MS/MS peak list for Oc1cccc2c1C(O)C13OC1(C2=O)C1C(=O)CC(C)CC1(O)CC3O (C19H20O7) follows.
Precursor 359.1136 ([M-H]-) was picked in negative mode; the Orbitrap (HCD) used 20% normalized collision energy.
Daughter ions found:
m=72.9929 h=32;
m=267.1016 h=12 [C17H15O3-];
m=279.1014 h=26 [C18H15O3-];
m=295.0962 h=5 [C18H15O4-];
m=297.1118 h=8 [C18H17O4-];
m=323.0907 h=64 [C19H15O5-];
m=341.1010 h=100 [C19H17O6-];
m=359.1118 h=5 [C19H19O7-]
